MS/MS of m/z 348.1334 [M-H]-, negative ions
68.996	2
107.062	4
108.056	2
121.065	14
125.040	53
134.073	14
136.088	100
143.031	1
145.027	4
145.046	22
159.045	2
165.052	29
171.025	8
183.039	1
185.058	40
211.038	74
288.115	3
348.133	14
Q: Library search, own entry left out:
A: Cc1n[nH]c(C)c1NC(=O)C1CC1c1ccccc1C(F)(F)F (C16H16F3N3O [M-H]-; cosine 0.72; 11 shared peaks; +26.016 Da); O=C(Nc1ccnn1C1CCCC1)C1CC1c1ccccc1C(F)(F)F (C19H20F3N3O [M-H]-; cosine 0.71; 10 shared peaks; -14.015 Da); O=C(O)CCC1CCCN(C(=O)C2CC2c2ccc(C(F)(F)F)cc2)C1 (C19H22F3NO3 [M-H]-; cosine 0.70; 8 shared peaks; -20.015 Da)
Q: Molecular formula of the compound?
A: C18H18F3N3O
Q: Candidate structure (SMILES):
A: Cn1nc2c(c1NC(=O)C1CC1c1ccccc1C(F)(F)F)CCC2
Q: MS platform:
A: Bruker timsTOF Pro 2
Q: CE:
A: 40 eV
Q: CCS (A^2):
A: 186.9
